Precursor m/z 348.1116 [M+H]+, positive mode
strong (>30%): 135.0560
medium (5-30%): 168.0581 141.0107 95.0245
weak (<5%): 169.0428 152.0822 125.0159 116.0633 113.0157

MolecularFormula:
C17H18ClN3O3
In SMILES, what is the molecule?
CCC(NC(=O)c1cnn(C2CC2)c1)(C(=O)O)c1ccc(Cl)cc1
Instrument:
Bruker timsTOF Pro 2
Which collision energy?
40 eV
Collision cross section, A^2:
183.2
